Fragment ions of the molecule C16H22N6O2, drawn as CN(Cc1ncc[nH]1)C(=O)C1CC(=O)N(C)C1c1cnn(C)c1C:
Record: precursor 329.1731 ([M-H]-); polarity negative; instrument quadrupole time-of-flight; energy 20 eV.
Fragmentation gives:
strong (>30%): 249.1358
medium (5-30%): 112.0402 192.1141
weak (<5%): 329.1736
CCS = 176.2
